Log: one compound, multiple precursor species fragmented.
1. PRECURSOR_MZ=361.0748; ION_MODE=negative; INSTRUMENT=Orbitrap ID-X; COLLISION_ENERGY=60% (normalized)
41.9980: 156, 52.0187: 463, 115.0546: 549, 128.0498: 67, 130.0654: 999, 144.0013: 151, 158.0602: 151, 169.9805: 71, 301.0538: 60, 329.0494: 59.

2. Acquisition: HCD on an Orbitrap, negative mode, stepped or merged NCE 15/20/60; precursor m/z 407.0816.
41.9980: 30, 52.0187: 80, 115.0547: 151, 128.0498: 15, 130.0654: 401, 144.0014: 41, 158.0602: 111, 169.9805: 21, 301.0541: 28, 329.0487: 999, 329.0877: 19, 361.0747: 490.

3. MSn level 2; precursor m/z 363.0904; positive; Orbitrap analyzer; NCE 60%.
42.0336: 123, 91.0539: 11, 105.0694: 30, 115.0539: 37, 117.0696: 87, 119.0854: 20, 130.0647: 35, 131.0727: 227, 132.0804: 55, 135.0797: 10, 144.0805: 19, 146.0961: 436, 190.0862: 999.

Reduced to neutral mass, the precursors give 362.0821 from 361.0748 as [M-H]-, 362.0834 from 407.0816 as [M+HCOO]-, 362.0831 from 363.0904 as [M+H]+.
Formula: C18H16ClFN2O3
Fragments: from the [M+H]+ precursor, 190.0862 C11H12NO2+, 146.0961 C10H12N+, 131.0727 C9H9N+, 117.0696 C9H9+, 42.0336 C2H4N+
Smiles: COC(=O)N1CCc2ccccc2C1C(=O)Nc1ccc(F)c(Cl)c1
